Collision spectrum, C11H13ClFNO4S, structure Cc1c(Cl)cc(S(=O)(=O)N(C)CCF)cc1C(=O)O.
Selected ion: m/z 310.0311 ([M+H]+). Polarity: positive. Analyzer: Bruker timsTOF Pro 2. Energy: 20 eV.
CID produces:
[232.967,1000]
[169.006,505]
[310.031,478]
[76.056,269]
[197.012,149]
